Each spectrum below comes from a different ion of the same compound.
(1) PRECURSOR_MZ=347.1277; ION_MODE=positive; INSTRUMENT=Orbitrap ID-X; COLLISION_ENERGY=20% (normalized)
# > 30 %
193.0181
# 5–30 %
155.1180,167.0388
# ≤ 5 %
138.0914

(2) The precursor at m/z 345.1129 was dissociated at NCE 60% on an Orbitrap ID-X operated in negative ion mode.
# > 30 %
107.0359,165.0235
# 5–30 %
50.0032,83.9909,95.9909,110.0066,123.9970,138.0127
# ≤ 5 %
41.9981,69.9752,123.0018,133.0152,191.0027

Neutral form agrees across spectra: 346.1204 from 347.1277 as [M+H]+; 346.1202 from 345.1129 as [M-H]-.
Which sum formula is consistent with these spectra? C15H18N6O2S. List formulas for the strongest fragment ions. from the [M-H]- precursor, 165.0235 C6H5N4S-; 107.0359 C4H3N4-; 83.9909 C3H2NS-; 50.0032 C3N-. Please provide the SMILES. O=C1CCC(NC(=O)Nc2cn[nH]c2-c2nccs2)C2(CCC2)N1.
